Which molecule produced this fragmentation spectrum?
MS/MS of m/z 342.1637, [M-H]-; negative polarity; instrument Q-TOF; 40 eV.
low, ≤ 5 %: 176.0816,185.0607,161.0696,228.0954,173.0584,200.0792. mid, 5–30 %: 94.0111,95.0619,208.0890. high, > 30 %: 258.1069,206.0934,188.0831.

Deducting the [M-H]- adduct from the precursor gives 342.1637 + 1.0073 = 343.1710 Da.
Accurate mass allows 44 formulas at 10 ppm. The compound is C16H23F2N3O3 (+0.7 ppm, 6 rings plus double bonds).
Candidate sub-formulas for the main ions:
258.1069 C11H14F2N3O2-, loss of C5H8O
206.0934 C10H12N3O2-, loss of C6H10F2O
188.0831 C10H10N3O-, loss of C6H12F2O2
95.0619 C5H7N2-, loss of C11H15F2NO3
94.0111 C2H2F2NO-, loss of C14H20N2O2
Here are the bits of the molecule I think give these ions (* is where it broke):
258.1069 *C(F)(F)C(=O)NC1CCOC1c1cn(C)nc1C
206.0934 *C(=O)NC1CCOC1c1cn(C)nc1C
95.0619 *c1cn(C)nc1C
94.0111 *NC(=O)C(*)(F)F
Assigned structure Cc1nn(C)cc1C1OCCC1NC(=O)C(F)(F)C1(O)CCCC1; molecular formula C16H23F2N3O3.
